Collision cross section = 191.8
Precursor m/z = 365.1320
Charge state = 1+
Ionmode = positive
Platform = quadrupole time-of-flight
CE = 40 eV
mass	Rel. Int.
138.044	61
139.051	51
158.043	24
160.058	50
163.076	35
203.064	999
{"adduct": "[M+H]+", "neutral_mass": "364.1235", "formula": "C18H18F2N2O4", "rdbe": "10", "smiles": "COc1ccc2c(c1)C(NC(=O)c1cncc(OCC(F)F)c1)CCO2", "name": "5-(2,2-difluoroethoxy)-N-[(4S)-6-methoxy-3,4-dihydro-2H-1-benzopyran-4-yl]pyridine-3-carboxamide"}
